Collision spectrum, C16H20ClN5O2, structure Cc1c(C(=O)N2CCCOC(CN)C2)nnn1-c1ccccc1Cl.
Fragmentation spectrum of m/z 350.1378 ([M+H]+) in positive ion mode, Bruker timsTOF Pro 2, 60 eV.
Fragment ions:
mass | Relative
----- | -----
111.000 | 46
128.051 | 29
130.066 | 38
131.074 | 26
152.027 | 100
164.027 | 72
192.022 | 25
194.037 | 43
Collision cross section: 183.0
